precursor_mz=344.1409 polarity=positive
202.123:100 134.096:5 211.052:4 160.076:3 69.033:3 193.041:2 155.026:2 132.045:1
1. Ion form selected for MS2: [M+H]+
2. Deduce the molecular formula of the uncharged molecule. C20H22ClNO2
3. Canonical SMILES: C(CCOc1ccc(Cl)cc1C)C(=O)N1CCCc2ccccc21
4. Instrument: Orbitrap ID-X
5. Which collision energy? 30% (normalized)
